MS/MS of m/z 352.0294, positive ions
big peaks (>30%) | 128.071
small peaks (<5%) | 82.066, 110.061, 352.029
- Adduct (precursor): [M+H]+
- Deduce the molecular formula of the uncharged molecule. C14H14BrN3O3
- Canonical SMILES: O=C(O)C1CCN(Cc2nc(-c3cccc(Br)c3)no2)C1
- MS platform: Bruker timsTOF Pro 2
- Which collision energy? stepped 20/40/60 eV
- Collision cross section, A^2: 178.4
